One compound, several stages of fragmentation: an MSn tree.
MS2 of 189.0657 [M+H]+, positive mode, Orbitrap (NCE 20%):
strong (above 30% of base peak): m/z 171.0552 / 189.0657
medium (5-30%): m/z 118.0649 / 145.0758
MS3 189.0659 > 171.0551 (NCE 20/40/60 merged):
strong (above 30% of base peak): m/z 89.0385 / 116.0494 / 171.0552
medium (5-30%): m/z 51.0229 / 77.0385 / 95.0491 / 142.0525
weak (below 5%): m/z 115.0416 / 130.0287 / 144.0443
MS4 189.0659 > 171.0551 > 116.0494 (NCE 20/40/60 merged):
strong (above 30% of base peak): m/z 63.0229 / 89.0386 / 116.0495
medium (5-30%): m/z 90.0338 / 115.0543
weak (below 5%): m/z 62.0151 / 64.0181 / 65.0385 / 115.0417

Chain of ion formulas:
C10H9N2O2+ -(H2O)-> C10H7N2O+ -(C2HNO)-> C8H6N+
1. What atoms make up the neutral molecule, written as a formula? C10H8N2O2
2. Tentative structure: O=C(O)c1ccnn1-c1ccccc1
3. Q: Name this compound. 1-phenyl-1H-pyrazole-5-carboxylic acid
